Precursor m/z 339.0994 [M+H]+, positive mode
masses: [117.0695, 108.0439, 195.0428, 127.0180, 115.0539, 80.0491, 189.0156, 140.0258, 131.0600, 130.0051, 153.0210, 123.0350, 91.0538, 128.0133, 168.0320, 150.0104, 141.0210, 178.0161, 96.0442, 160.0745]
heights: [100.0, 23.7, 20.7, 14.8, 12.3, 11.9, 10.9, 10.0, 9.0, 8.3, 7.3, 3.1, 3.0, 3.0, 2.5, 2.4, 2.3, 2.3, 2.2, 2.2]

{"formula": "C18H15ClN4O", "fragments": "195.0428 C8H8ClN4+, 127.0180 C9H3O+, 117.0695 C9H9+, 115.0539 C9H7+, 91.0538 C7H7+, 80.0491 C5H6N+", "groups": "amide; benzene ring; pyridine; pyrazole; aryl chloride", "smiles": "O=C(Nc1ccn(-c2ncccc2Cl)n1)C1CCc2ccccc21", "instrument": "Orbitrap ID-X", "collision_energy": "NCE 60"}
